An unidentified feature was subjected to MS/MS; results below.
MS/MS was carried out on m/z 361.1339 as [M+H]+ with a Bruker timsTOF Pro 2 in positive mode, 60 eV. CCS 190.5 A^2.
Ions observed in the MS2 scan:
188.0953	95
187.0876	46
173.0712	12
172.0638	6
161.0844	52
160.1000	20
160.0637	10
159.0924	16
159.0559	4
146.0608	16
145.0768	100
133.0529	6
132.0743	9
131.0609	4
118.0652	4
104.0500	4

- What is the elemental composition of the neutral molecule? C17H20N4O3S
- Identify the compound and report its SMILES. C(C)(C)n1cnc(S(=O)(=O)Nc2ccc3[nH]c(CC)cc(=O)c3c2)c1
